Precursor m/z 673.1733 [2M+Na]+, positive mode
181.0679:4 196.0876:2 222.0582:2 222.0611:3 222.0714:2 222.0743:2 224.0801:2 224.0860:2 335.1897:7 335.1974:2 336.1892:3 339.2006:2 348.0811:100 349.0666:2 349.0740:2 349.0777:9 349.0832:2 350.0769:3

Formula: C14H19N3O2S2
Smiles: CCn1c(SC2CCCC2)nc2cc(S(N)(=O)=O)ccc21
Instrument: Bruker timsTOF Pro 2
Collision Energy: 40 eV
Ccs: 258.1
